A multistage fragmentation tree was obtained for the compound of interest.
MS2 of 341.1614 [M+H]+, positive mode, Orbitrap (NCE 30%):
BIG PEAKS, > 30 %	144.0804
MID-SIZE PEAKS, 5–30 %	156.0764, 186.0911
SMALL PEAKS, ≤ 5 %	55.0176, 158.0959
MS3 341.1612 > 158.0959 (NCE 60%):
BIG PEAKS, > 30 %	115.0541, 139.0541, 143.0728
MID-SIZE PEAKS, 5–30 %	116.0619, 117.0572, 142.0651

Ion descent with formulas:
C18H21N4O3+ -(C7H9N3O3)-> C11H12N+
1. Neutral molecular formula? C18H20N4O3
2. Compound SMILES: Cc1ccc2[nH]cc(CCC(=O)N3CCN4C(=O)NC(=O)C4C3)c2c1
